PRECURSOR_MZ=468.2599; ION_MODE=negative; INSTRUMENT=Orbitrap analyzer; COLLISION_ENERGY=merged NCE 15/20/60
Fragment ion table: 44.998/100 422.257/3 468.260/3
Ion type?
[M+HCOO]-
Candidate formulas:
C17H38FN7S2 (+0.7 ppm), C24H38FNO2S (+2.3 ppm), C16H34FN7O5 (+2.7 ppm), C24H33N5O2 (-4.1 ppm), C15H35FN9O2P (-4.3 ppm); 21 CHNOPSFCl formulas within 5 ppm
Formula:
C24H33N5O2
List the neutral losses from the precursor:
CH2O2 (formic acid from the adduct) to 422.257
Structure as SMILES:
Cc1ccc(-c2ccc(N3CCCC(C(=O)NCCCN4CCOCC4)C3)nn2)cc1
Which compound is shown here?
1-[6-(4-METHYLPHENYL)PYRIDAZIN-3-YL]-N-[3-(MORPHOLIN-4-YL)PROPYL]PIPERIDINE-3-CARBOXAMIDE
